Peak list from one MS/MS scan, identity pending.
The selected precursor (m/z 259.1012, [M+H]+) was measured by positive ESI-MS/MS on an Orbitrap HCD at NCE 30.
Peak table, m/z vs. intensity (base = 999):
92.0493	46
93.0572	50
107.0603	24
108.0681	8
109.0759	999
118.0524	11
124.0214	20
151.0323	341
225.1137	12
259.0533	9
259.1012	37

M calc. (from [M+H]+): 259.1012 - 1.0073 = 258.0939 Da
12 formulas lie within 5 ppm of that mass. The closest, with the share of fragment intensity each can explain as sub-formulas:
C13H14N4S 0.0 ppm, 100%
C12H16ClFN2O +1.6 ppm, 98%
C10H15FN4OS -4.4 ppm, 99%
In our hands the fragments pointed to C13H14N4S: 0.0 ppm, RDBE 9.
Candidate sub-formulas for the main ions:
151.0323 C7H7N2S+, loss of C6H8N2
109.0759 C6H9N2+, loss of C7H6N2S
93.0572 C6H7N+, loss of C7H8N3S
92.0493 C6H6N+, loss of C7H9N3S
Each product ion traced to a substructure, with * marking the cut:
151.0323 *C(S)=Nc1ccc(N)cc1
109.0759 *Nc1ccc(N)cc1
Name: 1,3-bis(4-aminophenyl)thiourea; Formula: C13H14N4S; SMILES: Nc1ccc(N=C(S)Nc2ccc(N)cc2)cc1
